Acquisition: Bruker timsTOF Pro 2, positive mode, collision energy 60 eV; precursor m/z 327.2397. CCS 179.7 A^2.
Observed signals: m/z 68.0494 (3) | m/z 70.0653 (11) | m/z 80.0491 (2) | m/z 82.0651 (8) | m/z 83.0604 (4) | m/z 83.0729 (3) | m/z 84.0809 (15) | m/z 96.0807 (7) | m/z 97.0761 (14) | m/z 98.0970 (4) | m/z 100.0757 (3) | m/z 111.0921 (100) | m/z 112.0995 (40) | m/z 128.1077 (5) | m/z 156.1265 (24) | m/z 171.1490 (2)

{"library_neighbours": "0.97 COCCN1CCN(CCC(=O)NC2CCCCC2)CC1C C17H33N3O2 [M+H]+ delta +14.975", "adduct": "[M+H]+", "neutral_mass": "326.2318", "formula": "C16H30N4O3", "rdbe": "4", "smiles": "COCCN1CCN(CC(=O)NC2CCCCNC2=O)CC1C"}
